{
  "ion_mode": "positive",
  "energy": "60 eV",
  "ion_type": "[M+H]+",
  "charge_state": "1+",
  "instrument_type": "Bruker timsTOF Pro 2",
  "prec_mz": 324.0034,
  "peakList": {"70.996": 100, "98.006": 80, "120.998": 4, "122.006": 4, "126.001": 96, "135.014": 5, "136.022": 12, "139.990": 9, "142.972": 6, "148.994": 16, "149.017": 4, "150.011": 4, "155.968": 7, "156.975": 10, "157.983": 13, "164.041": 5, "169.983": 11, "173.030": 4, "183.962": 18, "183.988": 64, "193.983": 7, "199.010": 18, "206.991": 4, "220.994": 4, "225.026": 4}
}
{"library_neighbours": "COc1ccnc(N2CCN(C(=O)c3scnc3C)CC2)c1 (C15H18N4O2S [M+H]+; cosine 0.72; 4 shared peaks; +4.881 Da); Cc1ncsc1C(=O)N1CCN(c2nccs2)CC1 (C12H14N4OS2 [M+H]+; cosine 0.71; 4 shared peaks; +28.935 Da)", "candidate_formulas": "C10H5N5O6S (+0.2 ppm), C14H5F3NO3P (+0.6 ppm), C13H10ClN3OS2 (+2.3 ppm), C17H4F2NO2P (+4.2 ppm), C14H8F2NO2PS (-6.3 ppm); 82 CHNOPSFCl formulas within 10 ppm", "formula": "C13H10ClN3OS2", "smiles": "Cc1ncsc1C(=O)N(C)c1nc2cc(Cl)ccc2s1", "name": "N-(5-chloro-1,3-benzothiazol-2-yl)-N,4-dimethyl-1,3-thiazole-5-carboxamide"}
